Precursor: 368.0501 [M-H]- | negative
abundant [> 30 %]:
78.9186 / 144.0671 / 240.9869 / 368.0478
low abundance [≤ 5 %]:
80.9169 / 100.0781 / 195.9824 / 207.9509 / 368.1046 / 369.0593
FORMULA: C16H20BrNO4
SMILES: c1cccc(Br)c1C(C)CC(=O)N1CCOC(CC(=O)O)C1
NAME: 2-{4-[3-(2-bromophenyl)butanoyl]morpholin-2-yl}acetic acid
INSTRUMENT: Bruker timsTOF Pro 2
COLLISION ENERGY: stepped 20/40/60 eV
CCS: 186.8
